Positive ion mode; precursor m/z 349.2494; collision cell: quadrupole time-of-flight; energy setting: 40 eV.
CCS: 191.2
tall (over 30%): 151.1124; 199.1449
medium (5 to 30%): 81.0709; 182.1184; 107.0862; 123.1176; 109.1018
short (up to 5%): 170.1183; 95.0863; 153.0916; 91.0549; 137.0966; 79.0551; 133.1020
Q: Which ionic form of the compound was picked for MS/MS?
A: [M+H]+
Q: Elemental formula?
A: C20H32N2O3
Q: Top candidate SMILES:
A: CC1(C)CCC(=CC(=O)N2CCC(C3OCCC3C(N)=O)CC2)CC1
Q: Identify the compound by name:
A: (2R,3S)-2-{1-[2-(4,4-dimethylcyclohexylidene)acetyl]piperidin-4-yl}oxolane-3-carboxamide
